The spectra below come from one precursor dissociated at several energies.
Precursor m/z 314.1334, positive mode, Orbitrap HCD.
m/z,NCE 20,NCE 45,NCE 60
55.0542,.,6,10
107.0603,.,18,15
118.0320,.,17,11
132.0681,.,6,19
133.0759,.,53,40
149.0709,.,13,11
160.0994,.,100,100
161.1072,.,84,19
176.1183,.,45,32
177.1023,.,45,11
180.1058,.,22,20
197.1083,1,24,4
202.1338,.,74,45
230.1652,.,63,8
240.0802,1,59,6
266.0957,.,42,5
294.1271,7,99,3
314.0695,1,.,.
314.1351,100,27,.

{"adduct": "[M+H]+", "fragments": "294.1271 C14H20N3O2S+, 266.0957 C12H16N3O2S+, 240.0802 C10H14N3O2S+, 161.1072 C10H13N2+, 160.0994 C10H12N2+, 133.0759 C8H9N2+, 132.0681 C8H8N2+, 118.0320 C4H8NOS+", "formula": "C14H20FN3O2S", "smiles": "O=S(=O)(c1ccnc(N2CCCC(F)C2)c1)N1CCCC1"}
